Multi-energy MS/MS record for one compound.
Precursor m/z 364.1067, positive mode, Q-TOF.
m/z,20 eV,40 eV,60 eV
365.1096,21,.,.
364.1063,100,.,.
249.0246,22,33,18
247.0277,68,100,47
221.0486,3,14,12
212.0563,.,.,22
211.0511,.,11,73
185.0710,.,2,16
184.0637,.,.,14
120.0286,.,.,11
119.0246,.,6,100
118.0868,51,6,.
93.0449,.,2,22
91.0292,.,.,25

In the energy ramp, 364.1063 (C17H19ClN3O4+) starts as the base peak and 119.0246 (C6H3N2O+) ends as it.
ADDUCT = [M+H]+
FORMULA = C17H18ClN3O4
SMILES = O=C(Nc1ccnc(Oc2ccccc2Cl)c1)N1CC(O)CC1CO
